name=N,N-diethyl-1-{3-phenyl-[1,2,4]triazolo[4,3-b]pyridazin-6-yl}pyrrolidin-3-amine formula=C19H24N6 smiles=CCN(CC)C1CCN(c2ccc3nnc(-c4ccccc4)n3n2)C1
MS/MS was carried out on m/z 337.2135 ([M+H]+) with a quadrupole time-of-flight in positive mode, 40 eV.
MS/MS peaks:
strong (>30%): 112.1125 [C7H14N+] 197.0828 [C11H9N4+] 224.0937 [C12H10N5+] 264.1255 [C15H14N5+] 265.1201 280.1434 [C15H16N6+] 337.2143 [C19H25N6+]
medium (5-30%): 98.0952 [C6H12N+] 133.0767 167.0623 212.0942 [C11H10N5+] 236.0917 [C13H10N5+] 237.1140 [C14H13N4+] 238.1086 [C13H12N5+] 252.1260 [C14H14N5+] 309.1836 [C17H21N6+]
Collision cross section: 184.8
